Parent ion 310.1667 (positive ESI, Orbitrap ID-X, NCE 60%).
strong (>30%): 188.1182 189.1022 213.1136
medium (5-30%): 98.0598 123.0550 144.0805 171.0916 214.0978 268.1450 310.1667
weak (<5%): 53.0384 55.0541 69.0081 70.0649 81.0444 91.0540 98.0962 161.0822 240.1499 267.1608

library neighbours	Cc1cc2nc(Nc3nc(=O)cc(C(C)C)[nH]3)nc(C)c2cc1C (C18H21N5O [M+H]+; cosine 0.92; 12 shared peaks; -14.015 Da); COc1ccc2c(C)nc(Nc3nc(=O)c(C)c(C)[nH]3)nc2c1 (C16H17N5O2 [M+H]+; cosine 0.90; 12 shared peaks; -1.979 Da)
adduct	[M+H]+
formula	C17H19N5O
smiles	Cc1cc(C)c2nc(Nc3nc(=O)c(C)c(C)[nH]3)nc(C)c2c1
